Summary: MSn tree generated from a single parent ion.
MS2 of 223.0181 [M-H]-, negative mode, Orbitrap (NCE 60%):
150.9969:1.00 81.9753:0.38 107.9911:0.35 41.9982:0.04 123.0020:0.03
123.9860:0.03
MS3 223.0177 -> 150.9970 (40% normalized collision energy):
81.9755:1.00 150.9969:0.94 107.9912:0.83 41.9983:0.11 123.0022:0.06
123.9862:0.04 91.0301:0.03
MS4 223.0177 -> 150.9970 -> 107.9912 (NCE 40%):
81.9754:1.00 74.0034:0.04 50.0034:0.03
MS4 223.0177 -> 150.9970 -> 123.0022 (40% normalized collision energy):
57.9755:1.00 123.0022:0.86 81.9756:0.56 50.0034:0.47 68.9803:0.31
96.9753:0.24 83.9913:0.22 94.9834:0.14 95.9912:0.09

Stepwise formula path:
C9H7N2O3S- -(C3H4O2)-> C6H3N2OS- -(CHNO)-> C5H2NS-
C9H7N2O3S- -(C3H4O2)-> C6H3N2OS- -(CO)-> C5H3N2S-
formula: C9H8N2O3S
smiles: n1cn(CCC(=O)O)c(=O)c2sccc12
